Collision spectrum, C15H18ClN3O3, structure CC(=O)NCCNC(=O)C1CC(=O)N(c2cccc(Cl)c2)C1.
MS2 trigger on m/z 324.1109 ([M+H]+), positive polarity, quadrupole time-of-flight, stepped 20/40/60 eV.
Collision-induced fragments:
up to 5%: 104.049 [C7H6N+] 112.007 [C6H5Cl+] 194.037 [C10H9ClNO+]
5 to 30%: 77.038 [C6H5+] 85.076 [C4H9N2+] 98.060 [C5H8NO+] 105.057 [C7H7N+] 111.000 [C6H4Cl+] 125.071 [C6H9N2O+] 143.082 [C6H11N2O2+] 185.092 [C8H13N2O3+] 265.074 [C13H14ClN2O2+] 324.111 [C15H19ClN3O3+]
over 30%: 86.060 [C4H8NO+] 126.055 [C6H8NO2+] 140.027 [C7H7ClN+] 282.101 [C13H17ClN3O2+]
